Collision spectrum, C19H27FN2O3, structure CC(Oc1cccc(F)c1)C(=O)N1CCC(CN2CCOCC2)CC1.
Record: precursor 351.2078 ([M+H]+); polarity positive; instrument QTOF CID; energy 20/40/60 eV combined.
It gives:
MZ	91.0546	95.0295	96.0813	98.0970	100.0763	109.0453	111.0612	124.1126	139.0560	236.1455	264.1400	351.2087
int	2	6	6	32	18	6	5	5	24	4	16	100
annotation	C7H7+	C6H4F+	C6H10N+	C6H12N+	C5H10NO+	C7H6F+	C7H8F+	C8H14N+	C8H8FO+	C14H19FNO+	C15H19FNO2+	C19H28FN2O3+
Ion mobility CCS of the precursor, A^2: 177.9
